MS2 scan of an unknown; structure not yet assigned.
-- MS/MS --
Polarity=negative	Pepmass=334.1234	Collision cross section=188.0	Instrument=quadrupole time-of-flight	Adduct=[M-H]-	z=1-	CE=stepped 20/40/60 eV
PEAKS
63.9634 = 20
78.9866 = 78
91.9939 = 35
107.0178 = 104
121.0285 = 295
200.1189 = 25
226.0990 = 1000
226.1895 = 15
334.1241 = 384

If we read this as [M-H]-, the neutral should be 334.1234 + 1.0073 = 335.1307 Da.
Within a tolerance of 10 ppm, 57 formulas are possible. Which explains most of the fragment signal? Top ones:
C16H21N3O3S +0.9 ppm, 99%
C14H26NO4PS -4.0 ppm, 99%
C10H22N7O2PS +4.0 ppm, 99%
C15H26ClNO3S -4.5 ppm, 99%
Rather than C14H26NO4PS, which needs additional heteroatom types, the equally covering C16H21N3O3S is selected (+0.9 ppm, RDBE 8).
MS2 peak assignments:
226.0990 C13H12N3O-, loss of C3H8O2S
107.0178 C3H7O2S-, loss of C13H13N3O
78.9866 CH3O2S-, loss of C15H17N3O
Likely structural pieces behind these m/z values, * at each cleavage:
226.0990 *C(=O)Nc1cc(CCc2ccccc2C)n[nH]1
107.0178 *C(C)S(C)(=O)=O
78.9866 *S(C)(=O)=O
Output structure Cc1ccccc1CCc1cc(NC(=O)C(C)S(C)(=O)=O)[nH]n1, formula C16H21N3O3S.
